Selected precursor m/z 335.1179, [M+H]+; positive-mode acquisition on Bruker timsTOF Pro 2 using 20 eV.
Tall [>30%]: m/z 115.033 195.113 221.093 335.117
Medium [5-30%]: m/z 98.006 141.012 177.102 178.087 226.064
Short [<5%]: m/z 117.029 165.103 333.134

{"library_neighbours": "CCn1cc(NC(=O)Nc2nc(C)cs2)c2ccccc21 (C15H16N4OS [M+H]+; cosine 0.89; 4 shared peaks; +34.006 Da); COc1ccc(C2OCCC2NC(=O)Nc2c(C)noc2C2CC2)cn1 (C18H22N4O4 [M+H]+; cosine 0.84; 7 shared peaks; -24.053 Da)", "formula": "C15H18N4O3S", "fragments": "221.093 C11H13N2O3+; 195.113 C10H15N2O2+; 141.012 C5H5N2OS+; 115.033 C4H7N2S+; 98.006 C4H4NS+", "groups": "methoxy; urea; pyridine; thiazole", "smiles": "COc1ccc(C2OCCC2NC(=O)NCc2cscn2)cn1"}
